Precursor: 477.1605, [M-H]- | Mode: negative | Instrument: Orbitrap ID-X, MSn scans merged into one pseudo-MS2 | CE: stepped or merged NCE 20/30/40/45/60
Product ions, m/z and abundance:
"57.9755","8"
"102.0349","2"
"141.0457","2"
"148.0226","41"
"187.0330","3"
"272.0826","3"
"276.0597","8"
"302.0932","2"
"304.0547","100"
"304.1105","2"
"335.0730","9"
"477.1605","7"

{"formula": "C25H26N4O4S", "smiles": "COc1ccc(C)cc1-n1c(SCC(=O)NCC2CCCO2)nc2c([nH]c3ccccc32)c1=O"}
